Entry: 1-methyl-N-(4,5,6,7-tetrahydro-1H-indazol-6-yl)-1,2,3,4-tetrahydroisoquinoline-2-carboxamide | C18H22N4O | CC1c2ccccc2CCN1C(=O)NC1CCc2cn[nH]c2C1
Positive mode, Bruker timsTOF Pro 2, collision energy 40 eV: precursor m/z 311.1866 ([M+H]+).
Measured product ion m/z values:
Tall (30-100%): 121.077 [C7H9N2+] 131.086 [C10H11+] 148.113 [C10H14N+]. Medium (5-30%): 91.055 [C7H7+] 105.071 [C8H9+] 94.066 [C6H8N+] 119.087 [C9H11+]. Short (0-5%): 129.070 [C10H9+] 116.063 [C9H8+] 174.092 [C11H12NO+] 119.074 [C8H9N+] 164.083 [C8H10N3O+].
